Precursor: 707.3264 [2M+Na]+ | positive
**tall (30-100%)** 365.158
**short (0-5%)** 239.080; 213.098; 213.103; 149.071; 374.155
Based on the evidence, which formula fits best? C18H22N4O3. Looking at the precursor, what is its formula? C36H44N8NaO6+. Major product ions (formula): 365.158 C18H22N4NaO3+, 239.080 C12H12N2NaO2+. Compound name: 3-[(4,5-dimethyl-1,3-oxazol-2-yl)methyl]-1-[1-(4-methylphenyl)-2-oxopyrrolidin-3-yl]urea. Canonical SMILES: C(=O)(NCc1nc(C)c(C)o1)NC1CCN(c2ccc(C)cc2)C1=O. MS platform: Bruker timsTOF Pro 2. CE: 20/40/60 eV combined. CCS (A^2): 249.4.
